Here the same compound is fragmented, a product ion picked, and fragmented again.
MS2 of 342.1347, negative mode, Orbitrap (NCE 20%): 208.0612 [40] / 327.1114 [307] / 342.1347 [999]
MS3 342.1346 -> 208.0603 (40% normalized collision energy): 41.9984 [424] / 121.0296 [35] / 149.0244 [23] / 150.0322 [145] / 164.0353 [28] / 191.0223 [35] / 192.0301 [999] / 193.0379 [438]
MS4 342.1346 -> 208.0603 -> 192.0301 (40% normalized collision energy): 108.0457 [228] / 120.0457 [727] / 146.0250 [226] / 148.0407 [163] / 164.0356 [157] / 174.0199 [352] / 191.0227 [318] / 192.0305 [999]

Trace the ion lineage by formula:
C19H20NO5- -(C9H10O)-> C10H10NO4- -(CH4)-> C9H6NO4-
1. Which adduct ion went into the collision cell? [M-H]-
2. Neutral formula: C19H21NO5
3. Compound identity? N-Trans-Sinapoyltyramine
4. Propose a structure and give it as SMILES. COc1cc(C=CC(=O)NCCc2ccc(O)cc2)cc(OC)c1O
5. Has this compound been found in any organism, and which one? Raphanus sativus, Lindera glauca
